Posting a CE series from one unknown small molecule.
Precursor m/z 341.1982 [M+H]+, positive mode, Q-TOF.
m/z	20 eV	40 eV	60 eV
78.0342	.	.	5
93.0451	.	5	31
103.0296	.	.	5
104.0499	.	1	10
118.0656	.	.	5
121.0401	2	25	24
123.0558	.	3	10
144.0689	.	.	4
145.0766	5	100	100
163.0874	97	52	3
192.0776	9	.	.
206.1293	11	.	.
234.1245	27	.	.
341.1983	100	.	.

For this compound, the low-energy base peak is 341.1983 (C19H25N4O2+) and the high-energy base peak is 145.0766 (C9H9N2+).
Q: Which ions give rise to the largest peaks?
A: 234.1245 C12H16N3O2+, 206.1293 C11H16N3O+, 163.0874 C9H11N2O+, 145.0766 C9H9N2+, 121.0401 C6H5N2O+, 93.0451 C5H5N2+
Q: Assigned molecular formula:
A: C19H24N4O2
Q: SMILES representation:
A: Cc1ccc(NC(=O)CN(C)C(=O)c2cccnc2NC(C)C)cc1
